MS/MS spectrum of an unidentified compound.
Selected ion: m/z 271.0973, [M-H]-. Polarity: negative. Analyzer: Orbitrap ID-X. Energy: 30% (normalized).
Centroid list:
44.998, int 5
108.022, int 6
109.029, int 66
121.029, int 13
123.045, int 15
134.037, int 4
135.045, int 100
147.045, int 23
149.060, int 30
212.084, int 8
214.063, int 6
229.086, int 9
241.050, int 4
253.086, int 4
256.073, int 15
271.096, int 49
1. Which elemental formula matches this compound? C16H16O4
2. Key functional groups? phenol, methoxy, benzene ring
3. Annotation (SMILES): COc1ccc(C2COc3cc(O)ccc3C2)c(O)c1
4. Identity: (-)-Vestitol
5. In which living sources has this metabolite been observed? Glycyrrhiza uralensis, Wisteria brachybotrys, Lotus japonicus and 13 more
